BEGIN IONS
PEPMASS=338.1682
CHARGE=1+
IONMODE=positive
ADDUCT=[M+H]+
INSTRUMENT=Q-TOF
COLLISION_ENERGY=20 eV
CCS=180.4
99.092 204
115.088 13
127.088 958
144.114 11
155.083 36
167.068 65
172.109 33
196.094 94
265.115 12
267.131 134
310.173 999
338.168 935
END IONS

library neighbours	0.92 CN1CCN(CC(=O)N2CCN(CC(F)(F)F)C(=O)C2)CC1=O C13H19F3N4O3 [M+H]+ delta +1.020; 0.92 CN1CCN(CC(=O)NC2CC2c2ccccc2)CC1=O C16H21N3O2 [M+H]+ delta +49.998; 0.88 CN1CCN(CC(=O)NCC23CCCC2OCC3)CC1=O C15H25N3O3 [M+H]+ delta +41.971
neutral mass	337.1602
formula	C17H21F2N3O2
neutral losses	CO (carbon monoxide) to 310.173
smiles	CN1CCN(CC(=O)NCC2(c3ccc(F)cc3F)CC2)CC1=O
